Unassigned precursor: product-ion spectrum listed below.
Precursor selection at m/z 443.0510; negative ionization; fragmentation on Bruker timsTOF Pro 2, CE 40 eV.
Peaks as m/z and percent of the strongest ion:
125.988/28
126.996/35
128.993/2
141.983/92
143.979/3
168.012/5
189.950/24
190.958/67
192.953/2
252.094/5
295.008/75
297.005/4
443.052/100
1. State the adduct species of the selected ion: [M-H]-
2. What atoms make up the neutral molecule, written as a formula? C18H21ClN2O5S2
3. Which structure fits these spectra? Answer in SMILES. Cc1ccc(S(=O)(=O)N2CCCCC2)cc1NS(=O)(=O)c1cccc(Cl)c1O
